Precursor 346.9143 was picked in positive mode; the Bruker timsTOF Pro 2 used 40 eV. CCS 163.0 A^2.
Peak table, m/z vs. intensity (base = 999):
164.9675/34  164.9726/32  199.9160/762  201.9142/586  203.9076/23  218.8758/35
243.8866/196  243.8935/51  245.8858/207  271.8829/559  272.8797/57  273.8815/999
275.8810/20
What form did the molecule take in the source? [M+H]+. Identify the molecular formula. C10H7BrN2O3S2. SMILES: NC(=O)COC(=O)c1csc(-c2cc(Br)cs2)n1.
